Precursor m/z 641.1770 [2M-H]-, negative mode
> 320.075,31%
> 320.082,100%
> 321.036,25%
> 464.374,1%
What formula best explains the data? C15H13F2N3O3. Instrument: Bruker timsTOF Pro 2. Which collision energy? 20 eV. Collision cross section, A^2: 242.8.
